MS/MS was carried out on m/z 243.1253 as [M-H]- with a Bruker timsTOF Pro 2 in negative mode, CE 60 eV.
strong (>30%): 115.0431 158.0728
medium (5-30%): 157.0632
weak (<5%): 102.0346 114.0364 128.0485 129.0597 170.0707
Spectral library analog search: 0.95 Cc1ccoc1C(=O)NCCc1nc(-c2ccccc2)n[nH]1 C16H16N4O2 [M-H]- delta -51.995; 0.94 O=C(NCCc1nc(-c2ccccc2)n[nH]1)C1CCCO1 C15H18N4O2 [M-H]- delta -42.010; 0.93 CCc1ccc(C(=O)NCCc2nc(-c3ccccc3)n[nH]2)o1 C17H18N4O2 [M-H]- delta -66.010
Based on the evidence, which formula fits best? C13H16N4O
Annotated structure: CCC(=O)NCCc1nc(-c2ccccc2)n[nH]1
